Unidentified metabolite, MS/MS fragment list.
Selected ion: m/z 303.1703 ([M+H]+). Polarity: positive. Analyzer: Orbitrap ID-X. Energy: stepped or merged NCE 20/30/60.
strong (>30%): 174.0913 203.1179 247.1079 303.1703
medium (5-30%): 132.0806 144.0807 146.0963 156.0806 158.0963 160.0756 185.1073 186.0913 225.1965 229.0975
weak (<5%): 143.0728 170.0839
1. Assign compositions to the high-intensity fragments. 247.1079 C13H15N2O3+, 203.1179 C12H15N2O+, 174.0913 C11H12NO+
2. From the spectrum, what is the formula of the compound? C17H22N2O3
3. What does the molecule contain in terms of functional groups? ketone, carbamate, pyridine, piperidine
4. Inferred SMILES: C1CC2(CCN1C(=O)OC(C)(C)C)Cc1ncccc1C2=O
